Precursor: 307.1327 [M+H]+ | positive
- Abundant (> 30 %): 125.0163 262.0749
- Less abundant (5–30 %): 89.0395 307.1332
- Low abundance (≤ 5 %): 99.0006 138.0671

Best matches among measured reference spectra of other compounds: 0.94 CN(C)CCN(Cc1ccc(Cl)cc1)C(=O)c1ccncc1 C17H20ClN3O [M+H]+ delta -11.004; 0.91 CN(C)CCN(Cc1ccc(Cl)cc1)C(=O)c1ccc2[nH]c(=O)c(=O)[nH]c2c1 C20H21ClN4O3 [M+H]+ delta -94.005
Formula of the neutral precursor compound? C15H19ClN4O
Top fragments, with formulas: 262.0749 C13H13ClN3O+, 125.0163 C7H6Cl+, 89.0395 C7H5+
Enter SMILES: CN(C)CCN(Cc1ccc(Cl)cc1)C(=O)c1cc[nH]n1
Instrument: Bruker timsTOF Pro 2
CE: 20/40/60 eV combined
Collision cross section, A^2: 172.2
